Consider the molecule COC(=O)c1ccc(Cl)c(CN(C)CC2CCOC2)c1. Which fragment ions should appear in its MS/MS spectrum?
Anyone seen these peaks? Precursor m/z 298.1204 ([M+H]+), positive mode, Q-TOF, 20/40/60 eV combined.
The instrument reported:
above 30% of base peak: 125.015 [C7H6Cl+] 153.010 [C8H6ClO+] 183.021 [C9H8ClO2+] 298.121 [C15H21ClNO3+]
5-30%: 89.039 [C7H5+] 124.008 [C7H5Cl+] 226.063 [C11H13ClNO2+]
below 5%: 91.054 [C7H7+] 99.000 105.034 [C7H5O+] 114.091 [C6H12NO+] 123.000 [C7H4Cl+] 140.003 [C7H5ClO+] 152.003 [C8H5ClO+] 155.026 [C8H8ClO+] 266.095 [C14H17ClNO2+]
Collision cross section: 166.2
